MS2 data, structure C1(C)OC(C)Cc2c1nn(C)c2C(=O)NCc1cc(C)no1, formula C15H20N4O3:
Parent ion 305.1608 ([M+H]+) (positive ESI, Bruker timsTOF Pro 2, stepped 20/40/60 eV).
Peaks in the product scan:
n;mz;norm. int.;Ion
1;96.045;0.12;C5H6NO+
2;121.077;0.15;C7H9N2+
3;149.072;0.15;C8H9N2O+
4;149.108;0.08;C9H13N2+
5;175.087;0.20;C10H11N2O+
6;193.098;0.11;C10H13N2O2+
7;287.151;1.00;C15H19N4O2+
8;305.160;0.35;C15H21N4O3+
